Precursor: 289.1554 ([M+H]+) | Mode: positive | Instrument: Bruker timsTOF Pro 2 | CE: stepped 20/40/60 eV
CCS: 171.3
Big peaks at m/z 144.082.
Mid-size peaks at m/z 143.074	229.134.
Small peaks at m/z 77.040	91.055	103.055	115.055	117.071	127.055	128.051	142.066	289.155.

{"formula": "C16H20N2O3", "smiles": "O=C(OC)C(C)(C)NC(=O)Cn1cc(C)c2ccccc21", "name": "methyl 2-methyl-2-[2-(3-methyl-1H-indol-1-yl)acetamido]propanoate"}
